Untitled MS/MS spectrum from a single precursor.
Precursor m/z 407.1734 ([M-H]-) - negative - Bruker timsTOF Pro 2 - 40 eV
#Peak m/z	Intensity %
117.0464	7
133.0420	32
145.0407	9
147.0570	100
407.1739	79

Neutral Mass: 408.1798
Formula: C22H24N4O4
Rdbe: 13
Smiles: O=C1CN(C(=O)CN2CCN(Cc3ccc4c(c3)OCO4)CC2)c2ccccc2N1
Name: 4-(2-{4-[(1,3-dioxaindan-5-yl)methyl]piperazin-1-yl}acetyl)-1,2,3,4-tetrahydroquinoxalin-2-one
